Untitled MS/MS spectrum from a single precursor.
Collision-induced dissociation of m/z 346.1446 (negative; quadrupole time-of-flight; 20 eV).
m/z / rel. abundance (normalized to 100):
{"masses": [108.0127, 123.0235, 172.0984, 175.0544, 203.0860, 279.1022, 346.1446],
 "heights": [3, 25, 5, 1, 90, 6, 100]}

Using [M-H]-, the arithmetic 346.1446 + 1.0073 gives 347.1519 Da for M.
Taking C14H25N3O5S from the 61 candidates at 10 ppm (+1.1 ppm error, RDBE 4).
Proposed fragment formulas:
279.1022 C10H19N2O5S-, loss of C4H5N
203.0860 C8H15N2O2S-, loss of C6H9NO3
172.0984 C8H14NO3-, loss of C6H10N2O2S
123.0235 C2H7N2O2S-, loss of C12H17NO3
Final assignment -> 1-[(2-cyano-2-methylethyl)(ethyl)sulfamoyl]-4-(methoxymethyl)piperidine-4-carboxylic acid, C14H25N3O5S, O=S(=O)(N1CCC(COC)(C(=O)O)CC1)N(CC)CC(C)C#N
